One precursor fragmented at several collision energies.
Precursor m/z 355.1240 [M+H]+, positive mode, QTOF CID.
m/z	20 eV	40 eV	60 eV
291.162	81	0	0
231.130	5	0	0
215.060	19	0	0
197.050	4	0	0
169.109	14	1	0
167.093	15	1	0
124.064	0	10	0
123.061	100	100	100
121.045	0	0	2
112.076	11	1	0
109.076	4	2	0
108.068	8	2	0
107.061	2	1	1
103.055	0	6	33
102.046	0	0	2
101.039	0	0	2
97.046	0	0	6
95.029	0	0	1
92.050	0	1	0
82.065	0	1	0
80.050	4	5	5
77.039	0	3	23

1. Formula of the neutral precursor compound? C15H19FN4O3S
2. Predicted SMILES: COC1CN(S(=O)(=O)Cc2ccc(C)cc2F)CC1c1c[nH]nn1
